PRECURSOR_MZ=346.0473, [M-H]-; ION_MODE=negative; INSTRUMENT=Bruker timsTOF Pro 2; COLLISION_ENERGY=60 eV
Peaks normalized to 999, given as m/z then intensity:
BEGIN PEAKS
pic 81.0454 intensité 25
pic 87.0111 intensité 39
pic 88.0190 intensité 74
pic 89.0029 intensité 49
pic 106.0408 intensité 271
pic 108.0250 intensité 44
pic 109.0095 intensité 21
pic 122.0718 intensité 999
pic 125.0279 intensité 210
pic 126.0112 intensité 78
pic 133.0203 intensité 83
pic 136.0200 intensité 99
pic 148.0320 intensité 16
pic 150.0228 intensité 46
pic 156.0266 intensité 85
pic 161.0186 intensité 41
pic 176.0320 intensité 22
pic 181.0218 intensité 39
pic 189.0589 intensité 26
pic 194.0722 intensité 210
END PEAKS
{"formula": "C13H12F3N3O3S", "name": "4-(difluoromethoxy)-N-(4,6-dimethylpyrimidin-2-yl)-3-fluorobenzene-1-sulfonamide", "smiles": "Cc1cc(C)nc(NS(=O)(=O)c2ccc(OC(F)F)c(F)c2)n1"}
